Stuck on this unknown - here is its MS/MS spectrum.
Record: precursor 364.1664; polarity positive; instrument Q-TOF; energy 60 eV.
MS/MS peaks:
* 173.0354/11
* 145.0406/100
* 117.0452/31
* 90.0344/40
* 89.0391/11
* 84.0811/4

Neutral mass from [M+H]+: 364.1664 - 1.0073 = 363.1591 Da.
The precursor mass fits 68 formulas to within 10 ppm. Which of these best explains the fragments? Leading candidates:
C14H21N9OS +0.4 ppm, 100%
C18H22FN3O4 -0.9 ppm, 100%
C19H26NO4P -2.3 ppm, 100%
C21H21N3O3 +2.3 ppm, 100%
C20H26ClNO3 -2.7 ppm, 100%
Rather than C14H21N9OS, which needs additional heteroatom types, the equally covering C21H21N3O3 is selected (+2.3 ppm, RDBE 13).
Subformula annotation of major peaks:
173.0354 C9H5N2O2+, loss of C12H17NO
145.0406 C8H5N2O+, loss of C13H17NO2
117.0452 C7H5N2+, loss of C14H17NO3
90.0344 C6H4N+, loss of C15H18N2O3
89.0391 C7H5+, loss of C14H17N3O3
Annotated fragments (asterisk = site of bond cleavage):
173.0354 *C(=O)c1n[nH]c2ccccc2c1=O
145.0406 *c1n[nH]c2ccccc2c1=O
89.0391 *c1ccc(C)cc1
It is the C21H21N3O3 compound drawn as Cc1ccc(OC2CCN(C(=O)c3n[nH]c4ccccc4c3=O)CC2)cc1.
